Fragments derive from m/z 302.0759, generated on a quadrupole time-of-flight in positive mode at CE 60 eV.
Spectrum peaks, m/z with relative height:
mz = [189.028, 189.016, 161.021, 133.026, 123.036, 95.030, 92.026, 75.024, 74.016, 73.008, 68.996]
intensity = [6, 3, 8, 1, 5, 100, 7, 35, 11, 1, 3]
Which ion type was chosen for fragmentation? [M+H]+. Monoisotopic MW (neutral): 301.0674. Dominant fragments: 189.016 C8H4F3O2+, 161.021 C7H4F3O+, 68.996 CF3+. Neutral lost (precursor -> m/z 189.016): C4H7N3O. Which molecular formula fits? C12H10F3N3O3. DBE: 8. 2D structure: c1cc(OC(F)(F)F)cc(C(=O)NCc2nc(C)no2)c1.
